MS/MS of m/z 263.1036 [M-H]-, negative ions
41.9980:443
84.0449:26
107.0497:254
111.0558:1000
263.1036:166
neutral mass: 264.1110
formula: C13H16N2O4
fragments: 111.0558 C5H7N2O-, 107.0497 C7H7O-, 41.9980 CNO-
diagnostic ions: 41.9980 = cyanate
smiles: O=C(O)C1CCCN(C(=O)OCc2ccccc2)N1
instrument: Orbitrap ID-X
collision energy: merged NCE 20/30/60
